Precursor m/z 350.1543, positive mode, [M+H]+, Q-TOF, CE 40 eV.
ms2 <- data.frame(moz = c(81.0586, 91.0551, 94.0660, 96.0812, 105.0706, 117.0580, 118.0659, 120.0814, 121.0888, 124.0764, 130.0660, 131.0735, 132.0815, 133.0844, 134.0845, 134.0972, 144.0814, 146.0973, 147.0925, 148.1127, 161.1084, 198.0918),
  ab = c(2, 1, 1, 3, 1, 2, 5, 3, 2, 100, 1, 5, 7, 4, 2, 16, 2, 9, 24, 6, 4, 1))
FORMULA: C17H23N3O3S
NAME: N,N-dimethyl-5-[(1-methyl-2,3,4,5-tetrahydro-1H-1,4-benzodiazepin-4-yl)methyl]furan-2-sulfonamide
SMILES: c1ccc2c(c1)N(C)CCN(Cc1ccc(S(=O)(=O)N(C)C)o1)C2
